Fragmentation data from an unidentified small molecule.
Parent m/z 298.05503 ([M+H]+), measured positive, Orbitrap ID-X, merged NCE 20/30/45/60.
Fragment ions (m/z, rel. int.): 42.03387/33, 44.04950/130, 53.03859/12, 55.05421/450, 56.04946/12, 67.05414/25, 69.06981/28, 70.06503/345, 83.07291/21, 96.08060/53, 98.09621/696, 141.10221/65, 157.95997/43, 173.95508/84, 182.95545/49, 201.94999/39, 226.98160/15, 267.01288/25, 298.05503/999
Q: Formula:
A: C12H16BrN3O
Q: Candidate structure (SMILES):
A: c1cnc(C(=O)NC2CCN(C)CC2)c(Br)c1
